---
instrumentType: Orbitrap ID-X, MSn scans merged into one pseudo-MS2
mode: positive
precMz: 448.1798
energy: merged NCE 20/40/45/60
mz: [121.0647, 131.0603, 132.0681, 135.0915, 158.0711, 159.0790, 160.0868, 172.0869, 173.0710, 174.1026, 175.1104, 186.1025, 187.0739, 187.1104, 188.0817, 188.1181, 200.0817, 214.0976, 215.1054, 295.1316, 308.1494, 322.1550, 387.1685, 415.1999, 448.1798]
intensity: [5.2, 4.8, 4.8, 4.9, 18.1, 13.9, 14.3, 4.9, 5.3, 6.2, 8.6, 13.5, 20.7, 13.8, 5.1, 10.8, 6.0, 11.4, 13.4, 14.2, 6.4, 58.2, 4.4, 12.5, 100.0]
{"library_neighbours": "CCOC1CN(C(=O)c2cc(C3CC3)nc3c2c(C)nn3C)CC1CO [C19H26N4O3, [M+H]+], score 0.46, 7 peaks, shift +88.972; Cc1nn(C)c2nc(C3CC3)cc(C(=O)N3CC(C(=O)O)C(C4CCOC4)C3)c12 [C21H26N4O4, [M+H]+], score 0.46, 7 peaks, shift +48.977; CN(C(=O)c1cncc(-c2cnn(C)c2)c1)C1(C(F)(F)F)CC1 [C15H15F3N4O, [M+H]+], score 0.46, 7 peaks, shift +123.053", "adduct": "[M+H]+", "candidate_formulas": "C24H25N5O2S (-0.8 ppm), C25H31Cl2NO2 (-1.5 ppm), C21H23F2N5O4 (+1.6 ppm), C18H27ClF5N3O2 (+3.0 ppm), C16H29F3N3O6P (-4.7 ppm); 91 CHNOPSFCl formulas within 5 ppm", "formula": "C24H25N5O2S", "fragments": "322.1550 C19H20N3O2+; 295.1316 C17H17N3O2+; 187.1104 C11H13N3+; 187.0739 C10H9N3O+; 186.1025 C11H12N3+; 160.0868 C9H10N3+; 159.0790 C9H9N3+; 158.0711 C9H8N3+", "smiles": "CCn1c(CSc2nccc(C)n2)nc2cc(NC(=O)COc3cccc(C)c3)ccc21"}
